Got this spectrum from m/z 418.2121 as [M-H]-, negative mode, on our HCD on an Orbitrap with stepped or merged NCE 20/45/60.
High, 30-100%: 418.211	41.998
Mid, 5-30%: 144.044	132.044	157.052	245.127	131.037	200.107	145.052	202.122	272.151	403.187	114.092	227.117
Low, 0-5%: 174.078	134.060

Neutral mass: 419.2209
Parent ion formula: C25H28N3O3-
Top-ranked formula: C25H29N3O3
Determine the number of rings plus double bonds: 13
Q: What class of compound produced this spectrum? Organic acids and derivatives / Carboxylic acids and derivatives
Deduced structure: c12cc(OC)ccc1[nH]cc2CCNC(=O)C(CC(C)C)N1Cc2ccccc2C1=O
What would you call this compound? EiM08-27871
